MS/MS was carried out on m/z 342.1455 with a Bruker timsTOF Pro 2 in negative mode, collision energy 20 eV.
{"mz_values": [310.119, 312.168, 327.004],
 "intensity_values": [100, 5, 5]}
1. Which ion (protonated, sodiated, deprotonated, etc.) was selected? [M-H]-
2. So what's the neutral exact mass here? 343.1532
3. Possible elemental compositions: C18H21N3O4 (-1.3 ppm), C12H22N7O3P (+1.8 ppm), C11H26N3O7P (+5.7 ppm), C11H21ClF3N7 (+8.4 ppm); 52 CHNOPSFCl formulas within 10 ppm
4. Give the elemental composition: C18H21N3O4
5. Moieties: amide; methoxy; carbamate; benzene ring
6. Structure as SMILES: COC(=O)NC1(C(=O)Nc2cccc(-c3ncc(C)o3)c2)CCCC1
